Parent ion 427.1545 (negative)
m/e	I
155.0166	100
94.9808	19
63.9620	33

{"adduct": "[M+Cl]-", "neutral_mass": "392.1848", "candidate_formulas": "C21H32Cl2F2 (+0.5 ppm), C22H24N4O3 (+0.7 ppm), C18H33Cl2F3O (-2.4 ppm), C12H30F2N6O2S2 (+2.9 ppm), C13H30ClFN4O6 (+3.3 ppm); 46 CHNOPSFCl formulas within 5 ppm", "formula": "C22H24N4O3", "instrument": "Orbitrap ID-X", "collision_energy": "NCE 60"}
